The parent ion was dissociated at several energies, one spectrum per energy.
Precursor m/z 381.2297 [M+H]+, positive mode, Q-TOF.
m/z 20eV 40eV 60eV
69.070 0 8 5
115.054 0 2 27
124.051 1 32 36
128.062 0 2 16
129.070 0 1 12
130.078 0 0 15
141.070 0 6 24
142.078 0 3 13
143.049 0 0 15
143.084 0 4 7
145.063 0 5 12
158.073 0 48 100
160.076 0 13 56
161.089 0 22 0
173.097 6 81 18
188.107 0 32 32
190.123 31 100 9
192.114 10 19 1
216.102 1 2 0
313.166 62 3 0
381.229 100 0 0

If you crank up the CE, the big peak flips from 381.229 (C22H29N4O2+) to 158.073 (C9H8N3+).
Identify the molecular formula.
C22H28N4O2
Q: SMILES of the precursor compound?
COc1ccc2c(c1)C1(CC1)CN(C(=O)Nc1cc(C)n(C(C)C3CC3)n1)C2
